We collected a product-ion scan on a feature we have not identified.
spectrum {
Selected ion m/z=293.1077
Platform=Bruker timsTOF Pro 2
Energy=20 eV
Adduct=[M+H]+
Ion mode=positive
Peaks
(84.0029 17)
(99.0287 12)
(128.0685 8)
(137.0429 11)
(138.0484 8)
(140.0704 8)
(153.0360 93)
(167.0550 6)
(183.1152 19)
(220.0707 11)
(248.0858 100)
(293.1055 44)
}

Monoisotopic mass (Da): 292.0994
Ion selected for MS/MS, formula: C13H17N4O2S+
Major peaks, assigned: 248.0858 C12H14N3OS+, 167.0550 C6H7N4O2+, 153.0360 C8H9OS+, 137.0429 C8H9S+
Give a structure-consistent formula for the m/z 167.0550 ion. C6H7N4O2+
Characteristic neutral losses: CH3NO (formamide (or NH3 + CO)) to 248.0858
What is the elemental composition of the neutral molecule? C13H16N4O2S
Index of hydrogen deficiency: 8
Which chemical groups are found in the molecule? amide; thiophene; pyrazole
What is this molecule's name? N-[1-(carbamoylmethyl)-1H-pyrazol-4-yl]-5-ethyl-4-methylthiophene-2-carboxamide
Which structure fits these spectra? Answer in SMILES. CCc1sc(C(=O)Nc2cnn(CC(N)=O)c2)cc1C
